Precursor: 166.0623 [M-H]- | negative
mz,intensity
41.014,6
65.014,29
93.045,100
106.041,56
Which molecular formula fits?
C7H9N3O2
Which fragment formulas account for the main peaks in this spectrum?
106.041 C5H4N3-; 93.045 C5H5N2-
Assigned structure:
Cc1cc(NCC(=O)O)ncn1
So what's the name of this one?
2-[(6-methylpyrimidin-4-yl)amino]acetic Acid
Instrument:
Orbitrap ID-X
Collision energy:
60% (normalized)
